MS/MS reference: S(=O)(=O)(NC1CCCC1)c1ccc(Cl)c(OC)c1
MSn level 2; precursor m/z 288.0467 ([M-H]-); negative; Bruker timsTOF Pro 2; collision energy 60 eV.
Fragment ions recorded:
89.0264 5
97.9925 8
118.0288 10
125.9875 100 C6H3ClO-
141.9818 6
153.0116 41
153.0160 10
Ion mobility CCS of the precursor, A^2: 165.8
